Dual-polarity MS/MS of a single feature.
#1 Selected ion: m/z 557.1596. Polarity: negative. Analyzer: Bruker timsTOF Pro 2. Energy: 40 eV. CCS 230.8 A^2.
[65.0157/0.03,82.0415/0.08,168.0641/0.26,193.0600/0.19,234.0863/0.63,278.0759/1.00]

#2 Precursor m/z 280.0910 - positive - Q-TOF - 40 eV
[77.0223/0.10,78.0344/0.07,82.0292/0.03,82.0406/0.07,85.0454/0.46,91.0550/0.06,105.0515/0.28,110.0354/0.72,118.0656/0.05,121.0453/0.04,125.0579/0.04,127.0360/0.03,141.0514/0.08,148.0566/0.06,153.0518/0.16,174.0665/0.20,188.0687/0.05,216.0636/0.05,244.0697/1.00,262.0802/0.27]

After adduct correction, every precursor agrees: 279.0834 from 557.1596 as [2M-H]-, 279.0837 from 280.0910 as [M+H]+.
formula: C10H12F3N3O3
fragments: from the [M+H]+ precursor, 262.0802 C10H11F3N3O2+; 244.0697 C10H9F3N3O+; 110.0354 C4H4N3O+; 105.0515 C5H7F2+; 85.0454 C5H6F+
smiles: CC(C)(CC(=O)Nc1cc(C(=O)O)[nH]n1)C(F)(F)F
